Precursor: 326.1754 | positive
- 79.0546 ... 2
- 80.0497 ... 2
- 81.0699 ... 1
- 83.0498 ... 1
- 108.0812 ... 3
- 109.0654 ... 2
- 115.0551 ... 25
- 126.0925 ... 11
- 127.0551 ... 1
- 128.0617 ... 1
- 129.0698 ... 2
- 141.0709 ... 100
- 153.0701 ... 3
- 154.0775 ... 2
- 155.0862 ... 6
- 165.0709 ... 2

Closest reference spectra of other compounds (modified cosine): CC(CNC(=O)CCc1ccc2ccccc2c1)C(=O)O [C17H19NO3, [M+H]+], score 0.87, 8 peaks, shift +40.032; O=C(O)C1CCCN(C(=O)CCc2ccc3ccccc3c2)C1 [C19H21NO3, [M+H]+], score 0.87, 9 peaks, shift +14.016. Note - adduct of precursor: [M+H]+. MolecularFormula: C20H23NO3. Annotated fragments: 155.0862 C12H11+; 141.0709 C11H9+; 126.0925 C7H12NO+. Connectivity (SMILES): O=C(O)CC1CCCN(C(=O)CCc2cccc3ccccc23)C1. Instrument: Bruker timsTOF Pro 2. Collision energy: 60 eV. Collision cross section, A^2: 175.7.
